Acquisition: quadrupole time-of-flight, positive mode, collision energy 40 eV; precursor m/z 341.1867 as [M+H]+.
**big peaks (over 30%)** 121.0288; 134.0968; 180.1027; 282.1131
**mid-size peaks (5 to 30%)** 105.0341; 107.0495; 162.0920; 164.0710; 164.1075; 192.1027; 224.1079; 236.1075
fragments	282.1131 C17H16NO3+, 180.1027 C10H14NO2+, 164.1075 C10H14NO+, 164.0710 C9H10NO2+, 134.0968 C9H12N+, 121.0288 C7H5O2+, 107.0495 C7H7O+, 105.0341 C7H5O+
diagnostic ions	105.0341 = benzoyl
formula	C20H24N2O3
groups	amide; benzene ring
name	3-{[(3,5-dimethylphenyl)carbamoyl]methoxy}-N-ethyl-N-methylbenzamide
smiles	CCN(C)C(=O)c1cccc(OCC(=O)Nc2cc(C)cc(C)c2)c1
